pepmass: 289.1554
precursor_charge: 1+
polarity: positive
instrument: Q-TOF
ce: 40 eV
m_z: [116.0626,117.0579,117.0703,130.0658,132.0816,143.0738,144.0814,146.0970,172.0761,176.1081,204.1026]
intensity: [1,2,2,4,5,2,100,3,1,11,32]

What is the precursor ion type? [M+H]+. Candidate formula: C16H20N2O3. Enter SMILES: COC(=O)C1CCN(CC(=O)NC2CC2)c2ccccc21.
